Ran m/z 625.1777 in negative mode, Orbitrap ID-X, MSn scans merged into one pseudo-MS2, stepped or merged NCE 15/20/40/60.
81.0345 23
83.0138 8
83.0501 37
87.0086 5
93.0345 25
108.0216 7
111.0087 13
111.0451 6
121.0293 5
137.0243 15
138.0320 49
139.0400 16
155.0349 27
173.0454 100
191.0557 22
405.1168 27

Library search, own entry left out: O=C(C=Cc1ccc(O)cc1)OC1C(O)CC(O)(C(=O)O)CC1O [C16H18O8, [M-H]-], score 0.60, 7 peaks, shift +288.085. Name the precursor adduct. [M+HCOO]-. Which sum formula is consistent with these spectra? C27H32O14. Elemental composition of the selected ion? C28H33O16-. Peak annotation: 405.1168 C20H21O9-, 173.0454 C7H9O5-, 155.0349 C7H7O4-, 138.0320 C7H6O3-, 83.0501 C5H7O-. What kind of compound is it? Organic oxygen compounds > Organooxygen compounds > Carbohydrates and carbohydrate conjugates. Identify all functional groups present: ester; phenol; alcohol; glycoside; benzene ring. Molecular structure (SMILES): OC1C(Oc2ccc(O)cc2COC(=O)C2(O)C(O)CCC(O)C2O)OC(COC(=O)c2ccccc2)C(O)C1O.
